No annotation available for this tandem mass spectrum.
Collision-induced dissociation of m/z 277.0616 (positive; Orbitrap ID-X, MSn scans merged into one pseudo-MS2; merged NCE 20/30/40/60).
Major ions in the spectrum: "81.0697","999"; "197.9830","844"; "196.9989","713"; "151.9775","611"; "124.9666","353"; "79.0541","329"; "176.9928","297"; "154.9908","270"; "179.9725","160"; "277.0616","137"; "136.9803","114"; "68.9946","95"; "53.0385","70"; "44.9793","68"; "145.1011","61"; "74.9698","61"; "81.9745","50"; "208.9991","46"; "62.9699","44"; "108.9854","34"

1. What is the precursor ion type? [M+H-H2O]+
2. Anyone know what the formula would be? C11H13F3N2O2S
3. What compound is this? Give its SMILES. n1csc(C(F)(F)F)c1C(=O)NCC1(O)CCCC1
